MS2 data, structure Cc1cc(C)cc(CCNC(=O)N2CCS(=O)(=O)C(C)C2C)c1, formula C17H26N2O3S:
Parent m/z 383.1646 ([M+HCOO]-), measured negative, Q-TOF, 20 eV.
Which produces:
strong (>30%): 162.0585 [C6H12NO2S-] 337.1607 [C17H25N2O3S-] 217.1353 [C13H17N2O-]
medium (5-30%): 162.0666
Ion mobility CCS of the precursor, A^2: 189.6
